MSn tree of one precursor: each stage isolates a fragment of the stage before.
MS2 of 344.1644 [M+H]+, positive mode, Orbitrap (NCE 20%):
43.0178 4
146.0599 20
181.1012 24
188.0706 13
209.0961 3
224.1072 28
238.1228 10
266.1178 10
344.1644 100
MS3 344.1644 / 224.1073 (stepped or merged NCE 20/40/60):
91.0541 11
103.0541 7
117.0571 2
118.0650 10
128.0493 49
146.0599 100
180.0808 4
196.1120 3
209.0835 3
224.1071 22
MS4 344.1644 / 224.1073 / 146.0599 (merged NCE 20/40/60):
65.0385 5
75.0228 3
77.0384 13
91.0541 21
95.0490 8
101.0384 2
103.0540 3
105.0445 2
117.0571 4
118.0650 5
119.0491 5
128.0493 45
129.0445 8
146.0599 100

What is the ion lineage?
C23H22NO2+, minus C8H8O gives C15H14NO+, minus C6H6 gives C9H8NO+
formula	C23H21NO2
smiles	CC(=O)c1cccc(NC(=O)C(C)(c2ccccc2)c2ccccc2)c1
name	N-(3-acetylphenyl)-2,2-diphenylpropanamide
